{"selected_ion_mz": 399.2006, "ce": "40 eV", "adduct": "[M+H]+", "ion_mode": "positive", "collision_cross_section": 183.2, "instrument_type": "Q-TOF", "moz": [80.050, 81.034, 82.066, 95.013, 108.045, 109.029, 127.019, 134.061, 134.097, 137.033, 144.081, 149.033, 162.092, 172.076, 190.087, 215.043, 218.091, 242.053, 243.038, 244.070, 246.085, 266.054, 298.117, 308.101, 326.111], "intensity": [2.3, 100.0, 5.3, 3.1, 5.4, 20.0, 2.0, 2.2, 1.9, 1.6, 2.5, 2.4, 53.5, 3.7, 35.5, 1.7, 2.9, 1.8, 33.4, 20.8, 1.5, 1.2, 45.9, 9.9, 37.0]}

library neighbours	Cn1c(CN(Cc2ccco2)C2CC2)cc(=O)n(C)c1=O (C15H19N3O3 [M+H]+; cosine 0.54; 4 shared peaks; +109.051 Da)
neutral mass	398.1930
formula	C19H25F3N4O2
fragments	326.111 C15H15F3N3O2+; 298.117 C14H15F3N3O+; 162.092 C10H12NO+
neutral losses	C4H11N (diethylamine) to 326.111
smiles	CCN(CC)Cc1ccc(C(=O)N2CCCC(n3ccc(C(F)(F)F)n3)C2)o1
